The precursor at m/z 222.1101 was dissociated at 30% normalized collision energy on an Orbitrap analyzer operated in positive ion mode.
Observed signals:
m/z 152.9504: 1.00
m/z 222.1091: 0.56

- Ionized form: [M+Na]+
- Write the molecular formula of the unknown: C10H17NO3
- Looking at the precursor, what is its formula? C10H17NNaO3+
